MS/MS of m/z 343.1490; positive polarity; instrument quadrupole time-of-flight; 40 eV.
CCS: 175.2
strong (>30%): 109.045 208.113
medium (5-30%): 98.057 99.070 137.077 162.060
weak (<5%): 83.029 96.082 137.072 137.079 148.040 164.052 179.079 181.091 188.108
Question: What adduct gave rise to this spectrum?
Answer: [M+H]+
Question: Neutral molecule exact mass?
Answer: 342.1413
Question: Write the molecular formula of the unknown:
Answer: C16H23FN2O3S
Question: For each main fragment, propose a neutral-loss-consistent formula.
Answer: 208.113 C12H15FNO+; 162.060 C6H12NO2S+; 137.077 C9H10F+; 109.045 C7H6F+
Question: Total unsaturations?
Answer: 6
Question: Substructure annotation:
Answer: amide, sulfone, tertiary amine, benzene ring, aryl fluoride
Question: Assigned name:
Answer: N-[2-(1,1-dioxo-1lambda6-thiomorpholin-4-yl)ethyl]-3-(2-fluorophenyl)-2-methylpropanamide
Question: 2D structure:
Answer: CC(Cc1ccccc1F)C(=O)NCCN1CCS(=O)(=O)CC1
